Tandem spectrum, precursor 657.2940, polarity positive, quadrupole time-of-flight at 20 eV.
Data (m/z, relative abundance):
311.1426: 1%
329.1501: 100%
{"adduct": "[2M+H]+", "formula": "C18H20N2O4", "precursor_ion": "C36H41N4O8+", "rdbe": "10"}
